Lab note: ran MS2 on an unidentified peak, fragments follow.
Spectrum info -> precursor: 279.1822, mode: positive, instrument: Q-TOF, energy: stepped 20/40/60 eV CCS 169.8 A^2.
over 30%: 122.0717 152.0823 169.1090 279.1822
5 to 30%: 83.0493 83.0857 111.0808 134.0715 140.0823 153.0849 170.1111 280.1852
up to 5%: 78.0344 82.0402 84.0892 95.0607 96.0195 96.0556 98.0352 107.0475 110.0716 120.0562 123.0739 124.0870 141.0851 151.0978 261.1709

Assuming [M+H]+, what neutral mass results? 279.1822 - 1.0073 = 278.1749 Da.
8 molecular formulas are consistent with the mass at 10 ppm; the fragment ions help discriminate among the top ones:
C14H22N4O2 +2.3 ppm, 87%
C12H27N2O3P -3.6 ppm, 87%
C13H27ClN2O2 -4.3 ppm, 43%
Equal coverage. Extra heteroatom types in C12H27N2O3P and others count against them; C14H22N4O2 stands (+2.3 ppm, RDBE 6).
The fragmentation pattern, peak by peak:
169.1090 C7H13N4O+, loss of C7H10O
152.0823 C7H10N3O+, loss of C7H13NO
140.0823 C6H10N3O+, loss of C8H13NO
122.0717 C6H8N3+, loss of C8H15NO2
111.0808 C7H11O+, loss of C7H12N4O
83.0857 C6H11+, loss of C8H12N4O2
83.0493 C5H7O+, loss of C9H16N4O
Compound: CC1(C)CC(C(=O)NCC2CCOC2c2ncn[nH]2)C1; Formula: C14H22N4O2
